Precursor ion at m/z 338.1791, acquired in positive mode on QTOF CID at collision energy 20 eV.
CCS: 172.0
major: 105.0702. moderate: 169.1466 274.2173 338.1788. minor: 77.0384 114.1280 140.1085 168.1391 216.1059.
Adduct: [M+H]+
Neutral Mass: 337.1712
Formula: C18H27NO3S
Fragments: 216.1059 C10H18NO2S+, 169.1466 C10H19NO+, 105.0702 C8H9+
Smiles: Cc1ccccc1CS(=O)(=O)C(C)C(=O)N1CC(C)CC(C)C1
